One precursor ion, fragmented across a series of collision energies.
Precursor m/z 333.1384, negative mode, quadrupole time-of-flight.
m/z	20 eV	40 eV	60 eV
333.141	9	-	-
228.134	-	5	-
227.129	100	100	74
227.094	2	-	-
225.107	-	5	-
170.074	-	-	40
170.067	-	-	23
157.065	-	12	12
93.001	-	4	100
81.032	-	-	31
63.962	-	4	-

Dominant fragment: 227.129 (C13H15N4-) at low energy, 93.001 (C2H5O2S-) at high energy.
adduct	[M-H]-
fragments	227.129 C13H15N4-; 170.074 C10H8N3-; 93.001 C2H5O2S-
formula	C16H22N4O2S
smiles	CS(=O)(=O)CCN1CCCC(c2n[nH]c(-c3ccccc3)n2)C1
